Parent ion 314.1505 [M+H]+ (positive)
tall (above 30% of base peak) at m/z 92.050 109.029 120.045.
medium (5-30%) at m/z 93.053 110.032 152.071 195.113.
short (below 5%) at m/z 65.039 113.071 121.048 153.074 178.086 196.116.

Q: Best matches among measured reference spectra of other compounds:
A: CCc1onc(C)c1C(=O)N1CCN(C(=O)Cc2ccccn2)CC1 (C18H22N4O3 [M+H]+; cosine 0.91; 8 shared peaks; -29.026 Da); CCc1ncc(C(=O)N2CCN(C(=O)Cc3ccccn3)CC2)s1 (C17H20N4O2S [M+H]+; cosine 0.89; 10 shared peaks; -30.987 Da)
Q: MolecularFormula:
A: C17H19N3O3
Q: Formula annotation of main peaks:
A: 195.113 C10H15N2O2+; 152.071 C8H10NO2+; 120.045 C7H6NO+; 109.029 C6H5O2+; 92.050 C6H6N+
Q: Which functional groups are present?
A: amide, pyridine, piperazine, furan
Q: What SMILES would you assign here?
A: Cc1ccc(C(=O)N2CCN(C(=O)Cc3ccccn3)CC2)o1
Q: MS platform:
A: Bruker timsTOF Pro 2
Q: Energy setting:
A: 40 eV
Q: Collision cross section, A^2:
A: 164.6
